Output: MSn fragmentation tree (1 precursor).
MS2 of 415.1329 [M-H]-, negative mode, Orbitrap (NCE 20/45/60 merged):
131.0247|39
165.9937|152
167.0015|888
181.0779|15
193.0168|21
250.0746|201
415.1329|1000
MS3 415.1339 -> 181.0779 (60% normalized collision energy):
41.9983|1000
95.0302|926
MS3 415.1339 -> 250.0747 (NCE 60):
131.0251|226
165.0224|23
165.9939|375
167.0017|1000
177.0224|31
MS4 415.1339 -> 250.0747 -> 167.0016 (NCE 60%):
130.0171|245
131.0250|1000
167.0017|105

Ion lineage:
C21H21ClFN4O2- -(C12H11ClN2O)-> C9H10FN2O-
C21H21ClFN4O2- -(C9H8FNO)-> C12H13ClN3O- -(C5H9N)-> C7H4ClN2O-
- What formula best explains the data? C21H22ClFN4O2
- Class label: Benzoic acids and derivatives
- Inferred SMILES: n1(C2CCN(CCNC(=O)c3ccc(F)cc3)CC2)c(=O)[nH]c2cc(Cl)ccc21
- Name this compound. Halopemide
